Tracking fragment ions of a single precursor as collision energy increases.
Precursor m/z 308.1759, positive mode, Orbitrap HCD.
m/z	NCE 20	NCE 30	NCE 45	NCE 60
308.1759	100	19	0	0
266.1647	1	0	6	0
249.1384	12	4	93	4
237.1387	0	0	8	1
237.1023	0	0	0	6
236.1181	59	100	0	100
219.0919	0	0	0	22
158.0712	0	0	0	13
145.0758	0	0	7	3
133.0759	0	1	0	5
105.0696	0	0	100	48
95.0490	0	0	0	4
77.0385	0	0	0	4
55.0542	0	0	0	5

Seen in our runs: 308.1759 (C19H22N3O+) tops the low-energy scan, 236.1181 (C15H14N3+) tops the high-energy scan.
{"adduct": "[M+H]+", "fragments": "236.1181 C15H14N3+; 219.0919 C15H11N2+; 158.0712 C9H8N3+", "formula": "C19H21N3O", "smiles": "Cc1ccc2nc(NC(C)(C)CO)nc(-c3ccccc3)c2c1"}
